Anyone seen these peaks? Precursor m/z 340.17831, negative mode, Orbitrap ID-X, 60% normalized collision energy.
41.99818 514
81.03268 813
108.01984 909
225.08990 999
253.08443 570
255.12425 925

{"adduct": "[M-H]-", "formula": "C18H23N5O2", "fragments": "255.12425 C14H15N4O-, 253.08443 C14H11N3O2-, 108.01984 C4H2N3O-, 81.03268 C3H3N3-, 41.99818 CNO-", "smiles": "CNCc1c(C)cc(C(=O)Nc2cn[nH]c2C(=O)NC2CC2)cc1C"}
